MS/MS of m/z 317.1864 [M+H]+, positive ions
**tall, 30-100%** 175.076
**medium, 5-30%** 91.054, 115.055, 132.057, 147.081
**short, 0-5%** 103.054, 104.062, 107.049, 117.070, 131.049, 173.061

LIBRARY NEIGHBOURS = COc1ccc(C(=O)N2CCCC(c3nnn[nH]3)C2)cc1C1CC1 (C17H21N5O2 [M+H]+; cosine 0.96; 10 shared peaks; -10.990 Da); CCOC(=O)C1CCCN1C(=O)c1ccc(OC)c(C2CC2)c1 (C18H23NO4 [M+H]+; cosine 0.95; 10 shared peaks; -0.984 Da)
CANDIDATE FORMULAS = C10H26ClFN6O2 (+0.5 ppm), C18H24N2O3 (+1.4 ppm), C16H26F2N2S (+2.0 ppm), C11H21FN8O2 (+6.2 ppm), C18H27ClF2 (+6.9 ppm); 24 CHNOPSFCl formulas within 10 ppm
FORMULA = C18H24N2O3
FRAGMENTS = 175.076 C11H11O2+, 147.081 C10H11O+, 132.057 C9H8O+, 115.055 C9H7+, 91.054 C7H7+
DIAGNOSTIC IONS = 91.054 = benzyl/tropylium
RDBE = 8
SMILES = COc1ccc(C(=O)NC2CCC(=O)NC2(C)C)cc1C1CC1
INSTRUMENT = Bruker timsTOF Pro 2
COLLISION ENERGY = 40 eV
CCS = 184.5
